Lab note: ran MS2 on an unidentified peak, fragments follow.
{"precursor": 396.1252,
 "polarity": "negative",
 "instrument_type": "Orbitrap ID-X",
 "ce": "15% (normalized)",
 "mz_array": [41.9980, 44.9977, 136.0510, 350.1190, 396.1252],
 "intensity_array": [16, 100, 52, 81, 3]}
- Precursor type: [M+HCOO]-
- Determine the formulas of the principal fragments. 350.1190 C16H18ClFN5O-; 136.0510 C6H6N3O-; 41.9980 CNO-
- Identify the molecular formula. C16H19ClFN5O
- Index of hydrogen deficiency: 9
- Molecular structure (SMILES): c1(C)cc(CNC(=O)N2CCN(c3ccc(F)cc3Cl)CC2)n[nH]1
- What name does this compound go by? 4-(2-chloro-4-fluorophenyl)-N-[(3-methyl-1H-pyrazol-5-yl)methyl]piperazine-1-carboxamide
